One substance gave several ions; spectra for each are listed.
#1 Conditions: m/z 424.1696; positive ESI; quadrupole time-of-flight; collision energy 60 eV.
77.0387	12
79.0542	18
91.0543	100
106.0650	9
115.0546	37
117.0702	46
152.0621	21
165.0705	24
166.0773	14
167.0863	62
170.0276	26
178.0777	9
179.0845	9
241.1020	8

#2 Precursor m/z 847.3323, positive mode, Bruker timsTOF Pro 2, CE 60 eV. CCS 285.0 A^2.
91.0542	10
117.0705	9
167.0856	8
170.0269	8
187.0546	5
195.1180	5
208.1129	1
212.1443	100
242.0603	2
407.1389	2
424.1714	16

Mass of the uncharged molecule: 423.1623 from 424.1696 as [M+H]+, 423.1625 from 847.3323 as [2M+H]+.
Formula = C23H25N3O3S
Fragments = from the [2M+H]+ precursor, 212.1443 C15H18N+, 170.0269 C7H8NO2S+, 167.0856 C13H11+, 117.0705 C9H9+, 91.0542 C7H7+
Smiles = c1cccc(C(CCNC(=O)NCc2cccc(S(N)(=O)=O)c2)c2ccccc2)c1
